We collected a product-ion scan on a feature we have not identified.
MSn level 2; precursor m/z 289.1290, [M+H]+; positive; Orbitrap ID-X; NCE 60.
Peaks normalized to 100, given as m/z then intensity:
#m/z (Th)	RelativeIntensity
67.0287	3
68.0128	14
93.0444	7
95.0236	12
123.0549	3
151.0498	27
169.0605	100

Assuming [M+H]+, what neutral mass results? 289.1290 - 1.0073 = 288.1217 Da.
Candidates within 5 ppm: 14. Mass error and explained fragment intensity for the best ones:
C12H18F2N4S -1.0 ppm, 66%
C14H16N4O3 -1.8 ppm, 100%
C7H22ClN6O2P -4.6 ppm, 60%
Discriminating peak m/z 151.0498: C14H16N4O3 explains as C7H7N2O2+; C12H18F2N4S has no candidate.
In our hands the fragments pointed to C14H16N4O3: -1.8 ppm, RDBE 9.
Peak-by-peak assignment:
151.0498 C7H7N2O2+, loss of C7H10N2O
95.0236 C4H3N2O+, loss of C10H14N2O2
93.0444 C5H5N2+, loss of C9H12N2O3
67.0287 C3H3N2+, loss of C11H14N2O3
With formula C14H16N4O3, the structure that explains the spectrum is COc1ncccc1N(C)C(=O)c1cc2n(n1)CCCO2.
